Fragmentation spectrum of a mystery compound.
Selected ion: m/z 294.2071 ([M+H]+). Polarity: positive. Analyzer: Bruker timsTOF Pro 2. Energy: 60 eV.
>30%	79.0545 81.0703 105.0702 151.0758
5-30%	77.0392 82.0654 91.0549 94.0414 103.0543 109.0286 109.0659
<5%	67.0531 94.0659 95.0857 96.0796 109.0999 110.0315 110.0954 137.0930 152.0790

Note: [M+H]+ assumed; M = 294.2071 - 1.0073 = 293.1998 Da.
A 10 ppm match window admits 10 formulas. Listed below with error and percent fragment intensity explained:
C17H27NO3 +2.5 ppm, 97%
C15H24FN5 -6.0 ppm, 74%
C10H24FN7O2 +7.7 ppm, 47%
Checked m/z 151.0758 again - fits C9H11O2+ under C17H27NO3, nothing fits under C15H24FN5.
Fragment-based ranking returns C17H27NO3; error = +2.5 ppm, RDBE = 5.
MS2 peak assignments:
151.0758 C9H11O2+, loss of C8H17NO
109.0659 C7H9O+, loss of C10H19NO2
109.0286 C6H5O2+, loss of C11H23NO
105.0702 C8H9+, loss of C9H19NO3
81.0703 C6H9+, loss of C11H19NO3
79.0545 C6H7+, loss of C11H21NO3
77.0392 C6H5+, loss of C11H23NO3
Solution: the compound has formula C17H27NO3 and SMILES C(=O)(c1cc(C(C)C)oc1C)N1CCC(O)CC(C)(C)C1.
